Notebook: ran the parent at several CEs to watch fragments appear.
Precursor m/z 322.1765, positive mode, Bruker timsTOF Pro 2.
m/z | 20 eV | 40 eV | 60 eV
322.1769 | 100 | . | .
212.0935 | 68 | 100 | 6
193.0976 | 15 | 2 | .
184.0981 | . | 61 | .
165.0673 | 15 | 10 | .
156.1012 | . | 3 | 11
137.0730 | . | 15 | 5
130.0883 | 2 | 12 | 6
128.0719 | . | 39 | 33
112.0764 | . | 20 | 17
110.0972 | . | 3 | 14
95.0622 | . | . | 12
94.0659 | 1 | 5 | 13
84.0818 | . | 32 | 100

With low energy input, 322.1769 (C16H24N3O4+) is the prominent product ion; with high energy input, 84.0818 (C5H10N+) is.
Which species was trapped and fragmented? [M+H]+. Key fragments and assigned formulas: 193.0976 C10H13N2O2+; 184.0981 C9H14NO3+; 165.0673 C8H9N2O2+; 156.1012 C8H14NO2+; 137.0730 C7H9N2O+; 130.0883 C6H12NO2+; 128.0719 C6H10NO2+; 112.0764 C6H10NO+. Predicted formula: C16H23N3O4. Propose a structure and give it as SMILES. CC1(C(=O)O)CCN(C(=O)CCc2nc(C3CCCC3)no2)C1.
